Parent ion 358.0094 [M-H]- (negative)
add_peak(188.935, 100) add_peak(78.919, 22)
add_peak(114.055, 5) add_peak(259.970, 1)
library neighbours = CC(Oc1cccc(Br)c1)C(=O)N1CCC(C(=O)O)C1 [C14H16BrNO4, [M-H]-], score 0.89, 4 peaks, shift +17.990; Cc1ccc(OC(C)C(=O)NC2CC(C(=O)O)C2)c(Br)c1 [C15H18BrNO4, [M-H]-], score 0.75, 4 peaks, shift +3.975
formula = C14H15BrFNO4
diagnostic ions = 78.919 = bromide
rdbe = 7
smiles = CC(Oc1ccc(F)cc1Br)C(=O)N1CCC(C(=O)O)C1
instrument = Bruker timsTOF Pro 2
collision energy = 40 eV
ccs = 181.4
